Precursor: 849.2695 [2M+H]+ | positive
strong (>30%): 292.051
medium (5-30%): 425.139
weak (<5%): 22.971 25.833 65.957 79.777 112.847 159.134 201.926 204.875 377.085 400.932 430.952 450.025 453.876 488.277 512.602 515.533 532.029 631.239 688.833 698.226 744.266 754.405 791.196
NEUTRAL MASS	424.1318
FORMULA	C20H20N6O3S
GROUPS	amide, tertiary amine, sulfonamide, benzene ring, piperazine
SMILES	CN1CCN(C(=O)c2nc3n(n2)-c2ccccc2S(=O)(=O)N3)C(c2ccccc2)C1
INSTRUMENT	Bruker timsTOF Pro 2
COLLISION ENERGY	60 eV
CCS	286.5
